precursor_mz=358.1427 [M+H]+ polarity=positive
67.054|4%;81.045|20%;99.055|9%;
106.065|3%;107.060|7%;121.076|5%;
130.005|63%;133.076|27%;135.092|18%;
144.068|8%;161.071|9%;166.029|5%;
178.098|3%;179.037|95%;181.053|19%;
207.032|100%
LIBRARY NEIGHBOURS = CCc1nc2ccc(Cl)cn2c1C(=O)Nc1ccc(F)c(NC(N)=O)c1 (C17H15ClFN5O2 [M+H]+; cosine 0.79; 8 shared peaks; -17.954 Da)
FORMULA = C18H20ClN5O
SMILES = CCc1nc2ccc(Cl)cn2c1C(=O)N1CCCC(c2ccn[nH]2)C1
NAME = 1-{6-chloro-2-ethylimidazo[1,2-a]pyridine-3-carbonyl}-3-(1H-pyrazol-5-yl)piperidine
INSTRUMENT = Orbitrap ID-X
COLLISION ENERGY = NCE 60%
